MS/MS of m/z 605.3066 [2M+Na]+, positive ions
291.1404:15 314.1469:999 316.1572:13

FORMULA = C15H21N3O3
INSTRUMENT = Bruker timsTOF Pro 2
COLLISION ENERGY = 40 eV
CCS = 243.9
